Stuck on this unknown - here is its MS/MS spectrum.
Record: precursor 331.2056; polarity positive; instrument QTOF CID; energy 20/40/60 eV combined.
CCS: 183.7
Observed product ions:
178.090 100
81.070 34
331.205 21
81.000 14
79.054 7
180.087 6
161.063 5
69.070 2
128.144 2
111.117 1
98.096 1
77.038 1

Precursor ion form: [M+H]+. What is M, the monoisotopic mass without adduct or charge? 330.1977. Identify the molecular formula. C16H30N2O3S. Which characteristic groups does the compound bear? urea. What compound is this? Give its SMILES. CC1CCC(NC(=O)NC2CCC(S(C)(=O)=O)CC2)CC1C.
